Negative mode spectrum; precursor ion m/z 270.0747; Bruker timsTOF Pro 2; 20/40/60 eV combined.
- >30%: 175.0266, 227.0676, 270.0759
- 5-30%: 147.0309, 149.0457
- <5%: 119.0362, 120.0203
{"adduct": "[M-H]-", "neutral_mass": "271.0818", "precursor_ion": "C11H8N7O2-", "fragments": "227.0676 C10H7N6O-, 175.0266 C7H3N4O2-, 147.0309 C6H3N4O-", "neutral_losses": "CHNO (isocyanic acid) to 227.0676", "formula": "C11H9N7O2", "rdbe": "11", "groups": "amide; furan", "name": "3-amino-N-[5-(furan-2-yl)-4H-1,2,4-triazol-3-yl]pyrazine-2-carboxamide", "smiles": "c1(NC(=O)c2nccnc2N)nnc(-c2ccco2)[nH]1"}
